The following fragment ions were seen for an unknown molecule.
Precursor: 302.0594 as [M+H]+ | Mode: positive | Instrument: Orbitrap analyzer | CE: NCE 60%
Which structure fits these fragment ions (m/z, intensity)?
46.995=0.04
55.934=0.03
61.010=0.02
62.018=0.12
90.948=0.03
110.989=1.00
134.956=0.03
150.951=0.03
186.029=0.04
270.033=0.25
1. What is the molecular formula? C14H11N3O3S
2. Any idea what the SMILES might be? COC(=O)Nc1nc2ccc(C(=O)c3cccs3)cc2[nH]1
3. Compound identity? nocodazole
